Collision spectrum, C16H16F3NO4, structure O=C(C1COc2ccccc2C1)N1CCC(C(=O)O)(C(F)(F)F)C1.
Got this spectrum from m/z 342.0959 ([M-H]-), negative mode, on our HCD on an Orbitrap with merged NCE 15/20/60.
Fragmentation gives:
- major, >30%: 278.099
- moderate, 5-30%: 78.034	131.050	133.065	159.045	298.106
- minor, <5%: 68.995	98.041
